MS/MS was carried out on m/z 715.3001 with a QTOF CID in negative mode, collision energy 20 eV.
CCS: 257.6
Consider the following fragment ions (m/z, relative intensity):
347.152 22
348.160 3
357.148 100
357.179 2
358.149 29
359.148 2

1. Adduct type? [2M-H]-
2. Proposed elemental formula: C20H18N6O
3. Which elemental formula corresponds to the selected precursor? C40H35N12O2-
